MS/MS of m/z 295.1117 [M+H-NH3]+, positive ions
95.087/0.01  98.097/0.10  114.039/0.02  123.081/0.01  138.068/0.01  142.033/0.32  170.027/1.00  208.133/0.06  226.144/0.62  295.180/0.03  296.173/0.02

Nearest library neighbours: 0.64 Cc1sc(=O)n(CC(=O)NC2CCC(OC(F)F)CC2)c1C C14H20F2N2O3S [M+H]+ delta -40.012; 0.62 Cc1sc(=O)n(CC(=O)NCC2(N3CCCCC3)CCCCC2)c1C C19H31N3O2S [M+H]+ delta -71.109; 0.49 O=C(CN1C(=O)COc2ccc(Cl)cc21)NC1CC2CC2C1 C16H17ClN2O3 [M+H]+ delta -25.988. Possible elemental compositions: C14H21N3O3S (+2.0 ppm), C12H23FNO5P (+3.8 ppm), C13H26ClNO3S (-3.9 ppm), C11H20ClF2N5O (-4.7 ppm), C12H18FN7S (-6.0 ppm); 34 CHNOPSFCl formulas within 10 ppm. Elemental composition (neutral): C14H21N3O3S. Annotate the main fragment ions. 170.027 C7H8NO2S+, 142.033 C6H8NOS+, 98.097 C6H12N+. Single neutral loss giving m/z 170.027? C7H11NO. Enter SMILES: Cc1sc(=O)n(CC(=O)NC2(C(N)=O)CCCCC2)c1C. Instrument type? Bruker timsTOF Pro 2. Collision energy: 20 eV. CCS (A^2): 168.5.
